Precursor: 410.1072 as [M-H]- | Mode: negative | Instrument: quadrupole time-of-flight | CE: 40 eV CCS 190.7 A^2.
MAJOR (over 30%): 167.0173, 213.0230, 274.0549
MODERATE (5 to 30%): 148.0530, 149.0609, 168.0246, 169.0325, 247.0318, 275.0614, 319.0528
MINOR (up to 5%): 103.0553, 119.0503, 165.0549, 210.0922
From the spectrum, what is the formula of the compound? C22H21NO5S
Write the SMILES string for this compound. c1cc(CCC(=O)O)ccc1S(=O)(=O)Nc1ccc(OCc2ccccc2)cc1
What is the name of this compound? 3-(4-{[4-(benzyloxy)phenyl]sulfamoyl}phenyl)propanoic acid
